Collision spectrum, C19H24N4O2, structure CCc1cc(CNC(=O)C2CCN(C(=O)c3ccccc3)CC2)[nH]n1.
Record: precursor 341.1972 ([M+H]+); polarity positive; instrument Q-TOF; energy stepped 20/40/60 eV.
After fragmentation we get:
[77.039,407];[105.034,1000];[109.076,594];[126.103,97];[188.108,84];[219.161,86];[233.129,91];[341.198,717]
CCS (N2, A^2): 179.4
